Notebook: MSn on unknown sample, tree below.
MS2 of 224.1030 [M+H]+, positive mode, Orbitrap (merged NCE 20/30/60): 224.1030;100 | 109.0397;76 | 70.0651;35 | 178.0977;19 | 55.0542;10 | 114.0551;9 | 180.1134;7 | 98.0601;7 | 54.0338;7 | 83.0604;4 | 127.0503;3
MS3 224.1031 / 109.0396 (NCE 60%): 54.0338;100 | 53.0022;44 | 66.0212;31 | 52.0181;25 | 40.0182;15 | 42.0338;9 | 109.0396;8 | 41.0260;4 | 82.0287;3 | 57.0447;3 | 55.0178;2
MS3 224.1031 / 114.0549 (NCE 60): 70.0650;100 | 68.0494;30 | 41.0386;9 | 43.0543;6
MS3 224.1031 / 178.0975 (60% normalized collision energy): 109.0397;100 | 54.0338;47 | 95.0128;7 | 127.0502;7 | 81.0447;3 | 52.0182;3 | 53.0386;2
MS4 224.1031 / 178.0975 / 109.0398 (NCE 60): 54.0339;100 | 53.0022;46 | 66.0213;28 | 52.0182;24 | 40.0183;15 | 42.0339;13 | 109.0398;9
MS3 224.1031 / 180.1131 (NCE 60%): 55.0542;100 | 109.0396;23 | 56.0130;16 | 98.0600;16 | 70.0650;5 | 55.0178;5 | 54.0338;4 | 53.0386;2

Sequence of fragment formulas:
C10H14N3O3+, minus C5H9NO2 gives C5H5N2O+
C10H14N3O3+, minus C5H6N2O gives C5H8NO2+
C10H14N3O3+, minus CH2O2 gives C9H12N3O+, minus C4H7N gives C5H5N2O+
C10H14N3O3+, minus CO2 gives C9H14N3O+
{"formula": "C10H13N3O3", "smiles": "Cn1nccc1C(=O)N1CCCC1C(=O)O"}
